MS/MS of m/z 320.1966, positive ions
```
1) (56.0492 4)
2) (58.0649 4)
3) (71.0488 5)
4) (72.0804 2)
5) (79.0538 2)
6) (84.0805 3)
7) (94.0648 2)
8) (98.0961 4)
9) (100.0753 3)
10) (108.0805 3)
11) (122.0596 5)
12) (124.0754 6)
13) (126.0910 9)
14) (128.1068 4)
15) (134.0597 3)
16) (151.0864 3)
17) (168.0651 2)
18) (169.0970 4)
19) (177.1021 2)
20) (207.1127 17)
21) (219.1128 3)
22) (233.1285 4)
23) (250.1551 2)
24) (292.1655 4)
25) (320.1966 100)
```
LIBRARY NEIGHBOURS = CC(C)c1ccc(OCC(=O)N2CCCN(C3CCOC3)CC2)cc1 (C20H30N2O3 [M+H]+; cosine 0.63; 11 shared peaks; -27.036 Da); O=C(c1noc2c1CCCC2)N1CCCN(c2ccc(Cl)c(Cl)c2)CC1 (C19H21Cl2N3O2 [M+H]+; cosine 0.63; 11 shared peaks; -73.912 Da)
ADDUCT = [M+H]+
NEUTRAL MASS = 319.1896
CANDIDATE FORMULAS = C17H25N3O3 (-0.8 ppm), C11H26N7O2P (+2.4 ppm), C10H22FN9O2 (+4.0 ppm), C14H26FN3O4 (-4.4 ppm); 9 CHNOPSFCl formulas within 5 ppm
FORMULA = C17H25N3O3
FRAGMENTS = 207.1127 C11H15N2O2+, 126.0910 C7H12NO+, 124.0754 C7H10NO+
GROUPS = amide; tertiary amine
NAME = 3-[4-(oxolan-3-yl)-1,4-diazepane-1-carbonyl]-4,5,6,7-tetrahydro-1,2-benzoxazole
SMILES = O=C(c1noc2c1CCCC2)N1CCCN(C2CCOC2)CC1
INSTRUMENT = Orbitrap ID-X
COLLISION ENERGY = merged NCE 20/45/60
